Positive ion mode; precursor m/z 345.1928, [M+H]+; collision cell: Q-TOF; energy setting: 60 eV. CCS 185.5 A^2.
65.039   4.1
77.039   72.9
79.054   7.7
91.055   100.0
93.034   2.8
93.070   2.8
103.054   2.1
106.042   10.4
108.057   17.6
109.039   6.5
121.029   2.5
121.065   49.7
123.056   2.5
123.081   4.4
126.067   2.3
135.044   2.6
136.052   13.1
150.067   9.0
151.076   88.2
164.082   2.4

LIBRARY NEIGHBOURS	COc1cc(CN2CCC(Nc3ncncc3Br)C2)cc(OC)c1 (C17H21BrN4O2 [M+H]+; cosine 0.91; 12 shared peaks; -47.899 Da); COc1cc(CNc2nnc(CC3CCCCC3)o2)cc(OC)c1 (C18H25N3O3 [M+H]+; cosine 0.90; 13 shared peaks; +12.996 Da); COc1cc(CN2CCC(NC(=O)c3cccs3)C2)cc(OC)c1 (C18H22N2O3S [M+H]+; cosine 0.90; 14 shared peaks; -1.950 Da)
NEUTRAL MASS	344.1848
FORMULA	C18H24N4O3
FRAGMENTS	151.076 C9H11O2+; 91.055 C7H7+; 77.039 C6H5+
SMILES	COc1cc(CN2CCC(Nc3cc(OC)ncn3)C2)cc(OC)c1
